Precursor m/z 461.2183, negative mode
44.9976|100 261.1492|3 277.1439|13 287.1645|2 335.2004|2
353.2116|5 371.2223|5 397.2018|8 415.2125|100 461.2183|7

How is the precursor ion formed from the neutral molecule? [M+HCOO]-
What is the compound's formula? C24H32O6
Fragment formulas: 415.2125 C24H31O6-, 397.2018 C24H29O5-, 277.1439 C16H21O4-
Pathway, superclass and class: Terpenoids; Steroids
SMILES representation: CC12CCC(O)CC1CCC1C2C(=O)C(O)C2(C)C(c3ccc(=O)oc3)CCC12O
Known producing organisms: Bufo gargarizans, Bufo bufo
Instrument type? Orbitrap ID-X, MSn scans merged into one pseudo-MS2
Which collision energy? stepped or merged NCE 20/30/40/60
